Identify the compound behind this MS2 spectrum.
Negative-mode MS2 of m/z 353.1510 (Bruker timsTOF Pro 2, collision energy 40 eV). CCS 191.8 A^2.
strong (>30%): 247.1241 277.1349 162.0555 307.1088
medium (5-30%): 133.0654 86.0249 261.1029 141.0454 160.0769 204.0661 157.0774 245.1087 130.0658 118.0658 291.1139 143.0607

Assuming [M-H]-, subtracting the adduct gives 353.1510 + 1.0073 = 354.1583 Da for the neutral.
Searched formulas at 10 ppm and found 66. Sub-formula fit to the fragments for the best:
C20H22N2O4 +0.9 ppm, 100%
C13H22N8O2S -1.0 ppm, 100%
C15H23ClN6O2 +3.3 ppm, 100%
C14H23N6O3P +3.8 ppm, 100%
Tie-break: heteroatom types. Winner C20H22N2O4 (+0.9 ppm, RDBE 11); runner-up C13H22N8O2S needs more element kinds.
Fragment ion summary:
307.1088 C18H15N2O3-, loss of C2H6O
277.1349 C18H17N2O-, loss of C2H4O3
247.1241 C17H15N2-, loss of C3H6O4
162.0555 C9H8NO2-, loss of C11H13NO2
133.0654 C9H9O-, loss of C11H12N2O3
Result: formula C20H22N2O4, SMILES COCC(C)(NC(=O)c1cccc(N2CCOC2=O)c1)c1ccccc1
